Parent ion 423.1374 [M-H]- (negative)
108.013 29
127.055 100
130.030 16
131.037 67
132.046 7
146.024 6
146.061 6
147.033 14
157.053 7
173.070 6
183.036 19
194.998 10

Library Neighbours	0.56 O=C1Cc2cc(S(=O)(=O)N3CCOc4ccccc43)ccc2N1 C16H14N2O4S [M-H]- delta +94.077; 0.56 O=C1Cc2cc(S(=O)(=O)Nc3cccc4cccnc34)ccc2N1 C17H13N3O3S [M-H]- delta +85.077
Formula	C23H24N2O4S
Fragments	194.998 C8H5NO3S-, 183.036 C8H9NO2S-, 146.061 C9H8NO-, 132.046 C8H6NO-, 131.037 C8H5NO-, 130.030 C8H4NO-, 127.055 C10H7-, 108.013 C2H6NO2S-
Name	N-ethyl-3-{3-[(naphthalen-1-yl)methoxy]azetidine-1-carbonyl}benzene-1-sulfonamide
Smiles	CCNS(=O)(=O)c1cccc(C(=O)N2CC(OCc3cccc4ccccc34)C2)c1
Instrument	Bruker timsTOF Pro 2
Collision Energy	60 eV
Ccs	211.8
